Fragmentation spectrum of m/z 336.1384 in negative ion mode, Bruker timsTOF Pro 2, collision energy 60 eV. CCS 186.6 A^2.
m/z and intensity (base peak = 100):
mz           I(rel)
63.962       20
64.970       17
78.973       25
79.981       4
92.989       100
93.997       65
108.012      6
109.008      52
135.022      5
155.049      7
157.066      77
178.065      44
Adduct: [M-H]-
Formula: C16H23N3O3S
Smiles: CNS(=O)(=O)N1CCN(C(=O)Cc2ccc3c(c2)CCC3)CC1
